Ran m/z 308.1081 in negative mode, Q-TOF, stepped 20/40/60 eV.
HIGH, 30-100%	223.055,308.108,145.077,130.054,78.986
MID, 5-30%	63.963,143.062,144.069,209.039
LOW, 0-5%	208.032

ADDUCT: [M-H]-
FORMULA: C14H19N3O3S
SMILES: c1cccc2c1nc(CS(C)(=O)=O)n2CC(=O)NC(C)C
